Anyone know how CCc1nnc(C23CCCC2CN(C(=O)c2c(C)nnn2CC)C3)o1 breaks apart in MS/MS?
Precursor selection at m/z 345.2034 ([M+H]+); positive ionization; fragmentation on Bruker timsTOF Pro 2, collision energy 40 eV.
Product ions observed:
- DOMINANT (30-100%): 82.029 [C4H4NO+]; 84.045; 108.081 [C7H10N+]; 110.061; 110.097 [C7H12N+]; 138.067 [C6H8N3O+]; 179.119 [C10H15N2O+]; 189.103 [C11H13N2O+]; 206.130 [C11H16N3O+]; 208.145 [C11H18N3O+]; 234.125 [C12H16N3O2+]
- INTERMEDIATE (5-30%): 165.103 [C9H13N2O+]
Collision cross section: 182.4
